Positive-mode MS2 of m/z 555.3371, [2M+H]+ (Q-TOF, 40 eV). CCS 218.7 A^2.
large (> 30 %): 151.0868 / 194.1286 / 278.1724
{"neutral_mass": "277.1651", "formula": "C12H19N7O", "fragments": "278.1724 C12H20N7O+; 194.1286 C10H16N3O+; 151.0868 C8H11N2O+", "name": "5-methyl-N-[1-(1-methyl-1H-1,2,3,4-tetrazol-5-yl)ethyl]-1-(propan-2-yl)-1H-pyrazole-3-carboxamide", "smiles": "Cc1cc(C(=O)NC(C)c2nnnn2C)nn1C(C)C"}
